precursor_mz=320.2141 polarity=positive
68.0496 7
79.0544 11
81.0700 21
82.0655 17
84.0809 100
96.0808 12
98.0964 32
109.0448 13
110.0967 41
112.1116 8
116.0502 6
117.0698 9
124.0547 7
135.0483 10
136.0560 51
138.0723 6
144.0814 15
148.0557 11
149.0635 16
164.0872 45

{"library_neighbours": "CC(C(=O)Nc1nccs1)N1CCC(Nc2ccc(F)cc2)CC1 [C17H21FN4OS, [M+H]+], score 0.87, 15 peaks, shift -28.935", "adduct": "[M+H]+", "candidate_formulas": "C15H27F2N3O2 (-1.0 ppm), C18H26FN3O (+2.6 ppm), C8H24F3N9O (+3.9 ppm), C21H25N3 (+6.2 ppm); 13 CHNOPSFCl formulas within 10 ppm", "formula": "C18H26FN3O", "precursor_ion": "C18H27FN3O+", "diagnostic_ions": "109.0448 = fluorobenzyl; 84.0809 = tetrahydropyridinium (piperidine type)", "groups": "amide, tertiary amine, aniline nitrogen, benzene ring, piperidine, pyrrolidine, aryl fluoride", "name": "2-{4-[(2-fluorophenyl)amino]piperidin-1-yl}-1-(pyrrolidin-1-yl)propan-1-one", "smiles": "C(C)(C(=O)N1CCCC1)N1CCC(Nc2ccccc2F)CC1", "instrument": "Bruker timsTOF Pro 2", "collision_energy": "60 eV", "ccs": "181.7"}
